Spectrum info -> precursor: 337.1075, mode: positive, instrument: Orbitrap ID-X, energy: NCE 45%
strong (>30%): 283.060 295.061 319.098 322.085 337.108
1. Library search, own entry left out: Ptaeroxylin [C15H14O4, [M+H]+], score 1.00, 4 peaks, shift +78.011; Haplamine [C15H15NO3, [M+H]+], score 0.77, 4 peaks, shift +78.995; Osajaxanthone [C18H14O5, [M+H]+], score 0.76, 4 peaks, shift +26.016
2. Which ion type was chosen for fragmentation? [M+H]+
3. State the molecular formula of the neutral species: C20H16O5
4. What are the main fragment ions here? 322.085 C19H14O5+; 319.098 C20H15O4+; 295.061 C17H11O5+
5. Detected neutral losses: CH3 (a methyl radical) to 322.085, H2O (water) to 319.098
6. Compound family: Pyranoflavonoids
7. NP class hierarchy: Shikimates and Phenylpropanoids > Flavonoids
8. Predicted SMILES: CC1(C)C=Cc2c(cc3oc(-c4ccc(O)cc4)cc(=O)c3c2O)O1
9. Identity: Carpachromene
